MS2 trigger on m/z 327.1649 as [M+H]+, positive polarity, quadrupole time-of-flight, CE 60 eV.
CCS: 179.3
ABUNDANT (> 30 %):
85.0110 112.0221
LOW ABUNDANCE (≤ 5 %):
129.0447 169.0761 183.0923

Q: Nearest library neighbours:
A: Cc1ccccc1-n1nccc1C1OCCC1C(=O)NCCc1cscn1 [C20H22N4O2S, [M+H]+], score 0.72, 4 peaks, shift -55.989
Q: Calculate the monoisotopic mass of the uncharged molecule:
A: 326.1565
Q: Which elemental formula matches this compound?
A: C18H22N4S
Q: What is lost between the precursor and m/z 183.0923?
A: C6H12N2S
Q: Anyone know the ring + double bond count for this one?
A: 10
Q: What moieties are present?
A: tertiary amine, aniline nitrogen, nitrile, benzene ring, pyrrolidine, thiazole
Q: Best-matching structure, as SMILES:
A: c1(C#N)ccc(N2CCC(CN(C)Cc3scnc3C)C2)cc1
